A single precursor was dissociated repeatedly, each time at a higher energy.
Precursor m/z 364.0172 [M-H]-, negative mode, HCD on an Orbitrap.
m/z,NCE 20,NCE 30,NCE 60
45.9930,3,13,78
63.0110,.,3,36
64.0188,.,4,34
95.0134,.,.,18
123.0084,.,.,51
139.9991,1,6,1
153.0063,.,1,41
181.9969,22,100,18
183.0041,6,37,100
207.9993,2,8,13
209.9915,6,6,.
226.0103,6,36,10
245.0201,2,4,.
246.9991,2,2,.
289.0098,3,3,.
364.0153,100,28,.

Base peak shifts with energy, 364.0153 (C12H6N5O9-) first, then 183.0041 (C6H3N2O5-) at the top of the ramp.
1. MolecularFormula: C12H7N5O9
2. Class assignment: Phenols / Nitrophenols
3. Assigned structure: O=C(NN=Cc1ccc([N+](=O)[O-])o1)c1cc([N+](=O)[O-])cc([N+](=O)[O-])c1O
4. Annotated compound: Nifursol
